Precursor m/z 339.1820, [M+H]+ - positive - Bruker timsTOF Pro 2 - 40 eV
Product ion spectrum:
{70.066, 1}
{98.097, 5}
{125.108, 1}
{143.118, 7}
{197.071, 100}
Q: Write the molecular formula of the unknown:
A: C19H22N4O2
Q: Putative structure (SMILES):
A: CCN1CCCC(NC(=O)Nc2ccnc(-c3ccccc3)c2)C1=O
